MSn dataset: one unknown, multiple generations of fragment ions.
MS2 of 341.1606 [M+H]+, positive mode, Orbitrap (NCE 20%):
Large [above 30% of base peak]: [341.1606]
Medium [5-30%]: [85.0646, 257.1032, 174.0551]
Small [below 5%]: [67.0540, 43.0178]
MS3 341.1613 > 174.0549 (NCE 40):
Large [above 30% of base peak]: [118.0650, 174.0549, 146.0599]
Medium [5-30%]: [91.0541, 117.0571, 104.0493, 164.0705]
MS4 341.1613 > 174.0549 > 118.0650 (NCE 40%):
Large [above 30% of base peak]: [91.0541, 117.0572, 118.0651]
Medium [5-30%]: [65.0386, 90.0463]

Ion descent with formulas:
C18H21N4O3+ -(C8H13N3O)-> C10H8NO2+ -(C2O2)-> C8H8N+
Molecular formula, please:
C18H20N4O3
Any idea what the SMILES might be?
O=C1CCc2cc(C(=O)Nc3cnn(CC4CCCO4)c3)ccc2N1
